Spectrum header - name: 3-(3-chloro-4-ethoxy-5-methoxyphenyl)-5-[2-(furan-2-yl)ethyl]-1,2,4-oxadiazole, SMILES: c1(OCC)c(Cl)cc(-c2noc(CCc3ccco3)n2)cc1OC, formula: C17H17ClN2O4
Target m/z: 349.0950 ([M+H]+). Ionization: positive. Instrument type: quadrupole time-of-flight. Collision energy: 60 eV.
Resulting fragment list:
81.0340: 100.0;
184.0040: 5.5;
129.0107: 5.1;
141.9817: 5.0;
85.9925: 3.9;
199.0271: 3.5;
157.0051: 3.2;
154.9897: 3.1;
99.0004: 3.0;
113.9874: 2.6;
94.0420: 2.2
